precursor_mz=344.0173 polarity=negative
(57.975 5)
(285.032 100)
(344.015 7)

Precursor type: [M-H]-. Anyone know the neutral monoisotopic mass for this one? 345.0242. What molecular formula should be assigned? C15H11N3O3S2. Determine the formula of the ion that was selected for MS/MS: C15H10N3O3S2-. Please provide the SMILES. c1cccc(S(=O)(=O)c2ccc(C(=O)Nc3nncs3)cc2)c1. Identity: 4-Benzenesulfonyl-N-[1,3,4]thiadiazol-2-yl-benzamide. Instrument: Orbitrap ID-X. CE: NCE 30%.
